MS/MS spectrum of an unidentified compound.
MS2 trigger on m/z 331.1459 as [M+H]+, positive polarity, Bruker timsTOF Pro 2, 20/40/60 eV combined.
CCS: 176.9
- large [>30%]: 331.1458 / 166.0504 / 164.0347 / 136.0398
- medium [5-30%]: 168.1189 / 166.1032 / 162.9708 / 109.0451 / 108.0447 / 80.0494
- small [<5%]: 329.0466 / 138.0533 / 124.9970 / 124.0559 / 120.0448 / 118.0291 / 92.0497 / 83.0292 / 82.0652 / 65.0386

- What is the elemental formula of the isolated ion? C18H20FN2O3+
- The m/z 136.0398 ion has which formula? C7H6NO2+
- What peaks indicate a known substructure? 109.0451 = fluorobenzyl
- Predicted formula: C18H19FN2O3
- Number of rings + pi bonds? 10
- Tentative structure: CCCN(Cc1ccccc1F)C(=O)c1cc(C(=O)O)cnc1C
